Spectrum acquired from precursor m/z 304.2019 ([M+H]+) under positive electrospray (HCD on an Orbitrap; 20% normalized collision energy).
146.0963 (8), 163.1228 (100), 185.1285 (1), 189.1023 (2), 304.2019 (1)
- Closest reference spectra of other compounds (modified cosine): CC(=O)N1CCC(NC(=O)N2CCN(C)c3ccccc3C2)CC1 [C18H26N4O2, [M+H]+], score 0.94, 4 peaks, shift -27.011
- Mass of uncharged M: 303.1947
- What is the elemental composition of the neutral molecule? C17H25N3O2
- MS2 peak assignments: 163.1228 C10H15N2+; 146.0963 C10H12N+
- Annotation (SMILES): CN1CCN(C(=O)NC2CCC(O)CC2)Cc2ccccc21
- Which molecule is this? 1-methyl-N-[(1r,4r)-4-hydroxycyclohexyl]-2,3,4,5-tetrahydro-1H-1,4-benzodiazepine-4-carboxamide
